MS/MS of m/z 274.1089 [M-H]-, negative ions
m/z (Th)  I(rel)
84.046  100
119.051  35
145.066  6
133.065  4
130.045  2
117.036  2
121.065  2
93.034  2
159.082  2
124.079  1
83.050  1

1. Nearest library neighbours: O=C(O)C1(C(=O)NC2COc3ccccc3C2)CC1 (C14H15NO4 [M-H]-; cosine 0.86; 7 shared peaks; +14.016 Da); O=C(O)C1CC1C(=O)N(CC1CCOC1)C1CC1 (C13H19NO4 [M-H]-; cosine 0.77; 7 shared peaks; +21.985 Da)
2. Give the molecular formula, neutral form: C15H17NO4
3. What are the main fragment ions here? 145.066 C10H9O-; 133.065 C9H9O-; 119.051 C8H7O-; 84.046 C4H6NO-
4. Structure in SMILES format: c1cccc2c1OCC2C(C)NC(=O)C1(C(=O)O)CC1
5. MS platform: Bruker timsTOF Pro 2
6. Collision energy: 40 eV
7. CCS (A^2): 168.1
